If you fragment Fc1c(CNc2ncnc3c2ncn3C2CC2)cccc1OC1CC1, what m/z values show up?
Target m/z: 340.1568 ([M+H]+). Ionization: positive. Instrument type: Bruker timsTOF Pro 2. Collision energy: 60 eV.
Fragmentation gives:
77.039 ... 6% "C6H5+"; 83.029 ... 7% "C5H4F+"; 91.054 ... 54% "C7H7+"; 96.037 ... 13% "C6H5F+"; 109.045 ... 42% "C7H6F+"; 115.055 ... 100% "C9H7+"; 117.070 ... 19% "C9H9+"; 122.053 ... 6% "C8H7F+"; 125.040 ... 17% "C7H6FO+"; 127.055 ... 8% "C10H7+"; 145.065 ... 20% "C10H9O+"; 149.040 ... 10% "C9H6FO+".
CCS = 182.9
